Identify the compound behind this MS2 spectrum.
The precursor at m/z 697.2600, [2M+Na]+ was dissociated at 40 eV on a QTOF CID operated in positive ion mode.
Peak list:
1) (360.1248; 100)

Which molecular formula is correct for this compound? C15H17F2N5O2. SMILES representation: Cn1ncnc1CNC(=O)N1CCOC(c2ccc(F)c(F)c2)C1.
